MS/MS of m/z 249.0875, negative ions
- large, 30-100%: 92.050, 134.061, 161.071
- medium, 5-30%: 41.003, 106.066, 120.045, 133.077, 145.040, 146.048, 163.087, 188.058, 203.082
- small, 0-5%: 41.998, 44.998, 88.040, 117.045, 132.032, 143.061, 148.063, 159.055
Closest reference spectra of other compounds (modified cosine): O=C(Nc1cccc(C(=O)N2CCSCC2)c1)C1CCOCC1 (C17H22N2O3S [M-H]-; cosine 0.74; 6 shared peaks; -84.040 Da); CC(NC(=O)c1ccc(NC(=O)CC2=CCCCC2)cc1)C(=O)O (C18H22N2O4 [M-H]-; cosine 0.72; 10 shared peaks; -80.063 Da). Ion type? [M-H]-. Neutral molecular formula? C12H14N2O4. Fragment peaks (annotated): 161.071 C9H9N2O-; 146.048 C8H6N2O-; 145.040 C8H5N2O-; 134.061 C8H8NO-; 92.050 C6H6N-. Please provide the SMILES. CC(=O)Nc1ccc(C(=O)N(C)CC(=O)O)cc1. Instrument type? Orbitrap ID-X. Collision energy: 60% (normalized).
